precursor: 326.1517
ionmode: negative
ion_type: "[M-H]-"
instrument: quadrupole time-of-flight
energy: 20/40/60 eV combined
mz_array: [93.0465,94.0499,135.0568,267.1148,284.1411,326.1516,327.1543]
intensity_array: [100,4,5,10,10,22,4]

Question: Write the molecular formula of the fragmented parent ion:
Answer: C18H20N3O3-
Question: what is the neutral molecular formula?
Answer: C18H21N3O3
Question: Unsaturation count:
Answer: 10
Question: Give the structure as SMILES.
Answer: CCOc1ccccc1C(CC(=O)Nc1ccncc1)NC(C)=O
